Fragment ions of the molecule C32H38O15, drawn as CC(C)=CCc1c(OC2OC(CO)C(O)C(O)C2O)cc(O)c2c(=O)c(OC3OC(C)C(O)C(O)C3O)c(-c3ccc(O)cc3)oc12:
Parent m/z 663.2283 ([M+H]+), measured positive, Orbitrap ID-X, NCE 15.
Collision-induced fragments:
tall: 355.1173; 517.1696. medium: 71.0489; 85.0281; 129.0543; 299.0551. short: 147.0649.
